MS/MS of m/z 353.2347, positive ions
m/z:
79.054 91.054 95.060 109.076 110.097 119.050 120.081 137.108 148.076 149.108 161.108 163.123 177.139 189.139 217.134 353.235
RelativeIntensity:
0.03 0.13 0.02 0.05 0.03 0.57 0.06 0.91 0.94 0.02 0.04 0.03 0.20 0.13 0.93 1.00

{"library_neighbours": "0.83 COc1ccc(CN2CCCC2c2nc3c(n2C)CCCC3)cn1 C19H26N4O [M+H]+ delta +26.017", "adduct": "[M+H]+", "neutral_mass": "352.2263", "candidate_formulas": "C21H28N4O (+3.2 ppm), C15H30F2N4O3 (-3.3 ppm), C15H33FN4O2S (-9.7 ppm); 26 CHNOPSFCl formulas within 10 ppm", "formula": "C21H28N4O", "fragments": "217.134 C13H17N2O+, 148.076 C9H10NO+, 137.108 C8H13N2+", "rdbe": "10", "smiles": "CNC(=O)c1cccc(CN2CCCC2c2nc3c(n2C)CCCC3)c1", "instrument": "Bruker timsTOF Pro 2", "collision_energy": "20/40/60 eV combined", "ccs": "179.4"}
